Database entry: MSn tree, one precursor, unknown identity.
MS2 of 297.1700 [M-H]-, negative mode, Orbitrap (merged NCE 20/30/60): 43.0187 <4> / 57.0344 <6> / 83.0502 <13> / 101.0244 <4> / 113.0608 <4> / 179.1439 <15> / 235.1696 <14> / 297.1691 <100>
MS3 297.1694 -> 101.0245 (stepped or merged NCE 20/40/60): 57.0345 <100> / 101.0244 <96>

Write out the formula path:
C16H25O5- -(C12H20O2)-> C4H5O3-
What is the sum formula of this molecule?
C16H26O5
Compound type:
Lipids and lipid-like molecules > Fatty Acyls > Fatty acids and conjugates
What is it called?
4-Epi-7-epi-brefeldin A seco-acid
Structure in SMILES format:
CC(O)CCCC=CC1CC(O)CC1C(O)C=CC(=O)O
